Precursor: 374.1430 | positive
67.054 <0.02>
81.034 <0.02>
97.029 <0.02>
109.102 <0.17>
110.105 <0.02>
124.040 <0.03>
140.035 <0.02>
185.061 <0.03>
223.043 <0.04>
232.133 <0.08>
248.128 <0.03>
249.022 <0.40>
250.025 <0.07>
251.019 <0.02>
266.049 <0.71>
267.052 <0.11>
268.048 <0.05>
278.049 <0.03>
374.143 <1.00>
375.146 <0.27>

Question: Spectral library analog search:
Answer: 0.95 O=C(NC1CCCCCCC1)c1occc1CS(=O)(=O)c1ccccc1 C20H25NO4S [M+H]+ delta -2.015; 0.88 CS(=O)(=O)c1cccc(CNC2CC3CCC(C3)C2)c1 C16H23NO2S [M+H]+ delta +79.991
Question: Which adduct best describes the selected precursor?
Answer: [M+H-H2O]+
Question: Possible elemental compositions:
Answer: C22H27Cl2NO (-1.7 ppm), C20H25NO5S (+2.4 ppm), C21H18FN5O2 (+4.7 ppm), C14H28Cl2FN3O4 (+5.6 ppm); 111 CHNOPSFCl formulas within 10 ppm
Question: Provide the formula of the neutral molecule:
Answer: C20H25NO5S
Question: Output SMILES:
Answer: O=C(NCC1(O)CCCCCC1)c1occc1CS(=O)(=O)c1ccccc1
Question: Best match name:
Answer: 3-[(benzenesulfonyl)methyl]-N-[(1-hydroxycycloheptyl)methyl]furan-2-carboxamide
Question: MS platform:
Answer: Bruker timsTOF Pro 2
Question: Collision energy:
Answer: 20 eV
Question: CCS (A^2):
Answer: 189.7
